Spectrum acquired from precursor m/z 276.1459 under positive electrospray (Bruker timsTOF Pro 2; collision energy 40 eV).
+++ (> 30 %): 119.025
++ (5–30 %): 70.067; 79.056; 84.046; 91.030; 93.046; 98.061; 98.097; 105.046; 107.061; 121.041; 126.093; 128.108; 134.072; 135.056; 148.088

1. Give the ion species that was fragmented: [M+H]+
2. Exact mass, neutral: 275.1382
3. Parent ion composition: C13H18N5O2+
4. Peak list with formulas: 98.061 C5H8NO+, 84.046 C4H6NO+, 70.067 C4H8N+
5. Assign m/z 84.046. C4H6NO+
6. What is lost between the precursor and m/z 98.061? C8H10N4O
7. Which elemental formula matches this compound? C13H17N5O2
8. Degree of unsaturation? 8
9. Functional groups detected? amide, pyridine
10. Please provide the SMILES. C1CCN(C(=O)c2ccc3nnnn3c2)CC(CC)O1
